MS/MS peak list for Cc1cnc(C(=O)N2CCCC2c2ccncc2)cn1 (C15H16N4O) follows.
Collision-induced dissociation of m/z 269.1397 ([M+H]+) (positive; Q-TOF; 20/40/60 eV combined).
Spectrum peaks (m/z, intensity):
79.0430;5%[C5H5N+] 80.0509;16%[C5H6N+] 105.0464;6%[C6H5N2+] 147.0796;23% 148.1004;85%[C9H12N2+]
190.0984;24%[C10H12N3O+] 269.1403;100%[C15H17N4O+]
CCS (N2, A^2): 168.1
